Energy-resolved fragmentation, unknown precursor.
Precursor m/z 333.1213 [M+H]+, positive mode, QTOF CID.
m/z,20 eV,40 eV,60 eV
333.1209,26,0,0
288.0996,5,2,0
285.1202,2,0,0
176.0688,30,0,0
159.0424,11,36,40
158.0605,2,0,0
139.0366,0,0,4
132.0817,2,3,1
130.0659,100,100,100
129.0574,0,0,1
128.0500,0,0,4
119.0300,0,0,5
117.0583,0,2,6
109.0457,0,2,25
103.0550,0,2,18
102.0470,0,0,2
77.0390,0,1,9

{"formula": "C18H15F3N2O", "smiles": "C(=O)(Cc1c[nH]c2ccccc12)NCc1cccc(C(F)(F)F)c1"}
